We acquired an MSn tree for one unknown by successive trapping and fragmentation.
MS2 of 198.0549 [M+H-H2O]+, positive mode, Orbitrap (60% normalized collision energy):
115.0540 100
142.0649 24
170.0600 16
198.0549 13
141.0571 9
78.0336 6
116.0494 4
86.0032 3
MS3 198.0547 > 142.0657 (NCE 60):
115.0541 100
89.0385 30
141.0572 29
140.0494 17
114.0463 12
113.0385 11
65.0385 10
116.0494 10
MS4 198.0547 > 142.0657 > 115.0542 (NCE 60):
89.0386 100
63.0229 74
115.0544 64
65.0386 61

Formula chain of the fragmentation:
C12H8NO2+ -(C2O2)-> C10H8N+ -(CHN)-> C9H7+
Elemental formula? C12H9NO3
Structure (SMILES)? O=C(O)c1ncccc1Oc1ccccc1
